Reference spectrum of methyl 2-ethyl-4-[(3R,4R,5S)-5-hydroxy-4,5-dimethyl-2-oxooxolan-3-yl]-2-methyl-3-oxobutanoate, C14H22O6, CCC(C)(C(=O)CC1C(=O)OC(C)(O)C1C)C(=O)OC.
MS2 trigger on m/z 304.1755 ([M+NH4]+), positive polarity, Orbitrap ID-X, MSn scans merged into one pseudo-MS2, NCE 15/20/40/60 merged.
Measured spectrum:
269.1387[1000]  223.1331[981]  111.0439[645]  149.0961[611]  167.1069[530]  43.0179[393]  209.1175[318]  125.0597[318]  121.1012[255]  97.0647[253]  153.0547[248]  241.1438[227]
